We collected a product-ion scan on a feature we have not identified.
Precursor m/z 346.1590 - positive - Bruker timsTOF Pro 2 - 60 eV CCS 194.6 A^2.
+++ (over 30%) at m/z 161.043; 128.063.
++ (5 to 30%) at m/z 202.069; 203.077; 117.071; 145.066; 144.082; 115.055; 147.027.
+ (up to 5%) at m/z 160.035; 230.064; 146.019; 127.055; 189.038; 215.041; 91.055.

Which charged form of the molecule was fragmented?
[M+H]+
Which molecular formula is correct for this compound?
C18H23N3O2S
Can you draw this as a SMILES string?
Cc1ccc(-c2nc(C)sc2CC(=O)NCC(=O)NC(C)C)cc1
What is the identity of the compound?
2-{2-[2-methyl-4-(4-methylphenyl)-1,3-thiazol-5-yl]acetamido}-N-(propan-2-yl)acetamide
